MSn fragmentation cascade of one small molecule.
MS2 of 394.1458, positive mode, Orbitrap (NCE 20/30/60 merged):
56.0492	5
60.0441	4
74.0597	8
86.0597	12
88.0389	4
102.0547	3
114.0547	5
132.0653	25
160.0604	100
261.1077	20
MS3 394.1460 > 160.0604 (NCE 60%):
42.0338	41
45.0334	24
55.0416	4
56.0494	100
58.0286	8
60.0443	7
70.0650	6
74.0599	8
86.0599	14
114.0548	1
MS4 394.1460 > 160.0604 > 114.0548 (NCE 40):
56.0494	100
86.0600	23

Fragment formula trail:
C14H24N3O10+ -(C8H14N2O6)-> C6H10NO4+ -(CH2O2)-> C5H8NO2+
Note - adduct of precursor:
[M+H]+
Which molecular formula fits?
C14H23N3O10
Predicted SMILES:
O=C(O)CN(CCN(CC(=O)O)CC(=O)O)CCN(CC(=O)O)CC(=O)O
Which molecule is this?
Pentetic acid
